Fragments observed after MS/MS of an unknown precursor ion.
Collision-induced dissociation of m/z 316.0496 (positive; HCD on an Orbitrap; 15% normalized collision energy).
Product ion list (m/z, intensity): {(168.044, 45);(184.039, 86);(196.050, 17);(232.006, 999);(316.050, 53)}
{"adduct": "[M+H]+", "formula": "C13H9N5O3S", "smiles": "O=C1Nc2ccc(S(=O)(=O)Nc3ncn[nH]3)c3cccc1c23"}
